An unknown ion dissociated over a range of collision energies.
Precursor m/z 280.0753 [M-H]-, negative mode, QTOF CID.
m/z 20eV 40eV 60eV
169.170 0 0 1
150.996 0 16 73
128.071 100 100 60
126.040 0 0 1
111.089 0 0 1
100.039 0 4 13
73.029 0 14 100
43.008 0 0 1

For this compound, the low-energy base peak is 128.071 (C6H10NO2-) and the high-energy base peak is 73.029 (C3H5O2-).
{"fragments": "150.996 C8H4ClO-; 128.071 C6H10NO2-; 100.039 C4H6NO2-; 73.029 C3H5O2-", "formula": "C14H16ClNO3", "smiles": "CC(C(=O)O)N(C(=O)Cc1ccc(Cl)cc1)C1CC1"}
